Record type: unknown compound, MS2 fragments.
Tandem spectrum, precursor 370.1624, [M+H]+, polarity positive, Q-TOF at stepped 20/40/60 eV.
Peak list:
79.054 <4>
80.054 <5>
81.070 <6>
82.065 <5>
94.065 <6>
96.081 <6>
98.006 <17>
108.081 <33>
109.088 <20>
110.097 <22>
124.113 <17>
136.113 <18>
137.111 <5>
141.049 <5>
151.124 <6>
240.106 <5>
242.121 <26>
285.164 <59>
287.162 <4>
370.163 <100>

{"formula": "C17H27N3O2S2", "smiles": "C=CCCCS(=O)(=O)N1CCC2(CC1)CC2N(C)Cc1nccs1"}
